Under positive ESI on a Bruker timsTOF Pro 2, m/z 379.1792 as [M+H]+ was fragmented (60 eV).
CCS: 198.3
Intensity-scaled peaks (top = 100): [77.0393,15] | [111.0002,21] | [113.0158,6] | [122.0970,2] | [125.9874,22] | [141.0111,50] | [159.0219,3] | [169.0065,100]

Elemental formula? C20H27ClN2O3. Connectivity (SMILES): CCN1CC2(CCN(C(=O)c3ccc(Cl)c(OC)c3)CC2)C2COCC21.
